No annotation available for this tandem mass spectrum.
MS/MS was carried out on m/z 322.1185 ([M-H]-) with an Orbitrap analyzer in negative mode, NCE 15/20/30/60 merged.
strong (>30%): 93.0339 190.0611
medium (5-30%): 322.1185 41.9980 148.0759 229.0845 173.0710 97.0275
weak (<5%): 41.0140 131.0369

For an [M-H]- ion, the uncharged species has mass 322.1185 + 1.0073 = 323.1258 Da.
Tolerance 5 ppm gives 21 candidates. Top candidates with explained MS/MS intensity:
C12H18N7O2P -0.6 ppm, 100%
C11H14FN9O2 +1.0 ppm, 100%
C18H17N3O3 -3.8 ppm, 100%
Tied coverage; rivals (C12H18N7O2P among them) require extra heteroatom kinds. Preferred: C18H17N3O3, -3.8 ppm, RDBE 12.
Peak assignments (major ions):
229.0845 C12H11N3O2-, loss of C6H5O
190.0611 C9H8N3O2-, loss of C9H8O
148.0759 C9H10NO-, loss of C9H6N2O2
93.0339 C6H5O-, loss of C12H11N3O2
41.9980 CNO-, loss of C17H16N2O2; cyanate
Verdict: O=C(CCc1ccccc1)Nc1nnc(COc2ccccc2)o1 (formula C18H17N3O3).
